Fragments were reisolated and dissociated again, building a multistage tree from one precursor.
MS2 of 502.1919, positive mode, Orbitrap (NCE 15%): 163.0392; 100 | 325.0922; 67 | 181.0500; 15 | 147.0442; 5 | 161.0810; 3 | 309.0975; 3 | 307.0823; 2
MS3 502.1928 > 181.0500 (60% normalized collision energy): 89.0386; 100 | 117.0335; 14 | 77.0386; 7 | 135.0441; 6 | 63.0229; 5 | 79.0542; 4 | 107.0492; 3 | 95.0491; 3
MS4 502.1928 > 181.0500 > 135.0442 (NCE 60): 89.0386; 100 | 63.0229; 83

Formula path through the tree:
C22H32NO12+ -(C13H23NO8)-> C9H9O4+ -(CH2O2)-> C8H7O2+
ADDUCT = [M+NH4]+
FORMULA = C22H28O12
SMILES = O1C(COC(=O)C=Cc2ccc(O)c(O)c2)C(O)C(O)C(O)C1OCC(C)C1(O)COC(=O)C1
